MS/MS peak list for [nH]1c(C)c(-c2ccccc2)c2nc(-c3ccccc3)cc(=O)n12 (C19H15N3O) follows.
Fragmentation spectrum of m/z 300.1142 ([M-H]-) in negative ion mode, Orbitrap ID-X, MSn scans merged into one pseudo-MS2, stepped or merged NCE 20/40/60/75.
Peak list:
300.1143:100 155.0614:30 284.0830:25 142.0662:21 273.1033:17 101.0397:11 154.0536:6 182.0358:4 141.0459:3 257.0857:3 198.0675:3 130.0662:2
